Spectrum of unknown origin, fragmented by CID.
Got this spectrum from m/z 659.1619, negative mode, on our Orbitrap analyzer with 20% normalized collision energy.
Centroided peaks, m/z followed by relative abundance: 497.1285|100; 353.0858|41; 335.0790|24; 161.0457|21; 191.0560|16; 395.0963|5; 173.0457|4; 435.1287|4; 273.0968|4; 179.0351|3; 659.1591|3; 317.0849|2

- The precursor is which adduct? [M-H]-
- Formula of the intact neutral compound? C31H32O16
- Which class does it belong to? Carboxylic acids and derivatives / Pentacarboxylic acids and derivatives
- What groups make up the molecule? carboxylic acid; ester; phenol; alcohol; benzene ring
- What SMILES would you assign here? CC(O)(CC(=O)O)CC(=O)OC1C(OC(=O)C=Cc2ccc(O)c(O)c2)CC(O)(C(=O)O)CC1OC(=O)C=Cc1ccc(O)c(O)c1
